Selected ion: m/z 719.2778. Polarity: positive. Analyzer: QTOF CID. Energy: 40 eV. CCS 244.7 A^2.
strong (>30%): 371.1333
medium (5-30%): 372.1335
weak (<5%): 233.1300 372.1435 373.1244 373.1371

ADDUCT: [2M+Na]+
FORMULA: C14H22F2N4O2S
